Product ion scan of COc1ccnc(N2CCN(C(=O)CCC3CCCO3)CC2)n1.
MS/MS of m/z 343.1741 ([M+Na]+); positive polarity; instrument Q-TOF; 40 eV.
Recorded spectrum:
**30-100%** 98.0977	128.1076
**5-30%** 96.0816	156.0996	156.1045	184.1007
**0-5%** 119.0867	183.0547
Collision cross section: 184.2
